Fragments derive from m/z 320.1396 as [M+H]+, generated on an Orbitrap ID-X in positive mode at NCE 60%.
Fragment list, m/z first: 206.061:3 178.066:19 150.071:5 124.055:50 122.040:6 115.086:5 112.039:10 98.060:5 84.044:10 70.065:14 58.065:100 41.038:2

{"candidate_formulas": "C9H15F2N9O2 (+2.0 ppm), C16H18FN3O3 (-2.8 ppm), C14H18ClN7 (+3.5 ppm), C10H23ClFN3O5 (+4.1 ppm); 23 CHNOPSFCl formulas within 5 ppm", "formula": "C16H18FN3O3", "fragments": "178.066 C10H9FNO+, 124.055 C7H7FN+, 112.039 C5H6NO2+, 70.065 C4H8N+, 58.065 C3H8N+", "diagnostic_ions": "70.065 = pyrrolinium (proline/pyrrolidine immonium)", "name": "N-[2-(azetidin-1-yl)-2-oxoethyl]-1-(4-fluorophenyl)-5-oxopyrrolidine-3-carboxamide", "smiles": "c1(F)ccc(N2CC(C(=O)NCC(=O)N3CCC3)CC2=O)cc1"}
